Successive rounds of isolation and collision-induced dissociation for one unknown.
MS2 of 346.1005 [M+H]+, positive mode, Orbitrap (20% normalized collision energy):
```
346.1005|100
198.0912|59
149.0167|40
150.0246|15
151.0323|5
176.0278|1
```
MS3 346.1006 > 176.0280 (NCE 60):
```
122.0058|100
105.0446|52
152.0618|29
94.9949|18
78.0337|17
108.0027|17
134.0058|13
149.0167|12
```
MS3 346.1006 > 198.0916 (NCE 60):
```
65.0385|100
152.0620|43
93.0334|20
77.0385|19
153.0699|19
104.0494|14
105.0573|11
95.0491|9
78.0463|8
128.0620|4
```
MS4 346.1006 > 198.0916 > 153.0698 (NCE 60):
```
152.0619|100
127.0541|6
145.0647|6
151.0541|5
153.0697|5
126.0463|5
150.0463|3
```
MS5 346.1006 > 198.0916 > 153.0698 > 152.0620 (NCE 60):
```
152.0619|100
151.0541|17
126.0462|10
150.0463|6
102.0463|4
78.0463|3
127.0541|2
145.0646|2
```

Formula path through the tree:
C20H16N3OS+ -(C12H10O)-> C8H6N3S+
C20H16N3OS+ -(C7H4N2S)-> C13H12NO+ -(CH3NO)-> C12H9+ -(H)-> C12H8+
- Which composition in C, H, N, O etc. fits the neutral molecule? C20H15N3OS
- Structure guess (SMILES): C(=NNc1nc2ccccc2s1)c1cccc(Oc2ccccc2)c1
